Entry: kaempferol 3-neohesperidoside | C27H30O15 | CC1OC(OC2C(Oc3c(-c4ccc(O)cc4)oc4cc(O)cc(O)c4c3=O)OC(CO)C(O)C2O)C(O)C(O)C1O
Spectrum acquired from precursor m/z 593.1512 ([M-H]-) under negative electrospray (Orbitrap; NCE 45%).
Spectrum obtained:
227.0345|4.8, 255.0290|16.7 C14H7O5-, 256.0368|3.3 C14H8O5-, 284.0315|100.0 C15H8O6-, 285.0393|8.1 C15H9O6-
